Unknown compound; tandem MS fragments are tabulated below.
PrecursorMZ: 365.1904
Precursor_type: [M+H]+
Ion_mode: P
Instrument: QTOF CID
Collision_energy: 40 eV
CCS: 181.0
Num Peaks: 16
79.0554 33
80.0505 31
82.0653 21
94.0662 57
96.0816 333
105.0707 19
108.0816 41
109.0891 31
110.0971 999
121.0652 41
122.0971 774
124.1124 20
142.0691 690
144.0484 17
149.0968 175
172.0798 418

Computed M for [M+H]+: 365.1904 - 1.0073 = 364.1831
Taking C19H28N2O3S from the 55 candidates at 10 ppm (+2.9 ppm error, RDBE 7).
Key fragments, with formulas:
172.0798 C8H14NOS+, loss of C11H15NO2
149.0968 C10H13O+, loss of C9H16N2O2S
142.0691 C7H12NS+, loss of C12H17NO3
122.0971 C8H12N+, loss of C11H17NO3S
110.0971 C7H12N+, loss of C12H17NO3S
96.0816 C6H10N+, loss of C13H19NO3S
94.0662 C6H8N+, loss of C13H21NO3S
Suggested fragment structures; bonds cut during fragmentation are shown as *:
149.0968 *C(C)(C)c1cccc(OC)c1
122.0971 *CCCC1(C*)CCCN1
Record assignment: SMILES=C1CNC2(C1)CCCS(=O)(=NC(=O)C(C)(C)c1cccc(OC)c1)C2; formula=C19H28N2O3S
